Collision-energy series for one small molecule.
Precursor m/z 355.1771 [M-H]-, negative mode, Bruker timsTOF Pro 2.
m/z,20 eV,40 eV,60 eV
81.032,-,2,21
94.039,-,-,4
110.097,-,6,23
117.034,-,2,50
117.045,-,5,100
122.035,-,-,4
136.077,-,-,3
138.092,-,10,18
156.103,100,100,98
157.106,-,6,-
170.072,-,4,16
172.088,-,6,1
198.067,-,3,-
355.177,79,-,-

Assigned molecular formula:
C19H24N4O3
Connectivity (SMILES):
O=C(O)CCC1CCCCN1C(=O)CCc1nncn1-c1ccccc1
Can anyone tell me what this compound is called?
3-{1-[3-(4-phenyl-4H-1,2,4-triazol-3-yl)propanoyl]piperidin-2-yl}propanoic acid
